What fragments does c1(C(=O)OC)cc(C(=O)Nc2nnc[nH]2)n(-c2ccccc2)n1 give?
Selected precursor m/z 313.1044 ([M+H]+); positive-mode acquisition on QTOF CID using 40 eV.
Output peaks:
171.056; 100 (C10H7N2O+) | 116.050; 24 | 229.062; 23 (C12H9N2O3+) | 197.035; 15 (C11H5N2O2+) | 142.054; 13 (C9H6N2+) | 111.031; 13 (C3H3N4O+) | 281.079; 12 (C13H9N6O2+) | 143.061; 7 (C9H7N2+) | 157.076; 4 (C10H9N2+)
